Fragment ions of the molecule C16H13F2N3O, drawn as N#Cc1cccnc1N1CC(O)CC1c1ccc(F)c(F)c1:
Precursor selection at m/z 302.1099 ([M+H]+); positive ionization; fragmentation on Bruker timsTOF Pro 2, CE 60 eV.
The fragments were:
ions = {164.044: (100, "C10H6F2+"), 103.031: 85, 107.061: 49, 145.045: (38, "C10H6F+"), 130.054: 35, 156.056: 25, 125.039: 24, 115.055: 23}
